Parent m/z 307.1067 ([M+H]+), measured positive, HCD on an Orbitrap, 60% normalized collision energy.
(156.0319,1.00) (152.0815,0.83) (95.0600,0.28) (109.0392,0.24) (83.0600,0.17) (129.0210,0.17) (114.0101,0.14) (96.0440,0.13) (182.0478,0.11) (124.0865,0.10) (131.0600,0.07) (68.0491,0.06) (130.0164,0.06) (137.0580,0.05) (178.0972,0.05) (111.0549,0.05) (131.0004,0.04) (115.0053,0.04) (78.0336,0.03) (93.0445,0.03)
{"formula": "C13H15ClN6O", "fragments": "156.0319 C6H7ClN3+; 152.0815 C7H10N3O+; 109.0392 C5H5N2O+", "smiles": "COc1ccnc(N2CCN(c3ncc(Cl)cn3)CC2)n1"}
